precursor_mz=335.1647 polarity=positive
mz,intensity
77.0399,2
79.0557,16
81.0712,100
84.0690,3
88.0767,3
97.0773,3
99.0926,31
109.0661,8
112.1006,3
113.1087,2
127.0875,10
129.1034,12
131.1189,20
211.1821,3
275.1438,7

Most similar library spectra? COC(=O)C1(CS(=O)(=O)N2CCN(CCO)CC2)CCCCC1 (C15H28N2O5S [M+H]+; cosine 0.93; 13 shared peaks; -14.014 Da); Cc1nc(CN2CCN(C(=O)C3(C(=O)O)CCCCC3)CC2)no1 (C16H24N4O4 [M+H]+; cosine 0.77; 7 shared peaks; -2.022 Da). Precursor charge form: [M+H]+. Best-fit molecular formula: C14H26N2O5S. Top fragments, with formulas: 275.1438 C12H23N2O3S+; 131.1189 C6H15N2O+; 129.1034 C6H13N2O+; 127.0875 C6H11N2O+; 109.0661 C7H9O+; 99.0926 C5H11N2+; 81.0712 C6H9+; 79.0557 C6H7+. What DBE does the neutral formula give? 3. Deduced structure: COC(=O)C1(CS(=O)(=O)N2CCN(CCO)CC2)CCCC1. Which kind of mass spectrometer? Bruker timsTOF Pro 2. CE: 40 eV. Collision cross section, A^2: 177.8.
